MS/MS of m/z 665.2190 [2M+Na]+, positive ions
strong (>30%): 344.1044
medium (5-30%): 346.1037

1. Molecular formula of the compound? C15H19N3O3S
2. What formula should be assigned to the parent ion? C30H38N6NaO6S2+
3. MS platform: Bruker timsTOF Pro 2
4. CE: 20 eV
5. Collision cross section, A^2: 246.5
